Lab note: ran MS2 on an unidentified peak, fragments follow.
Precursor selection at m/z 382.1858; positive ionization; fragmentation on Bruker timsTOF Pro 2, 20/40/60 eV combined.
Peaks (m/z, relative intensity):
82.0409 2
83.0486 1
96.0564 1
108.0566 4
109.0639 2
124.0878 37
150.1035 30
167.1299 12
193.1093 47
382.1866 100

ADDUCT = [M+H]+
FORMULA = C18H22F3N5O
SMILES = CC(NC(=O)NCc1ccccc1CC(F)(F)F)c1nnc2n1CCCC2
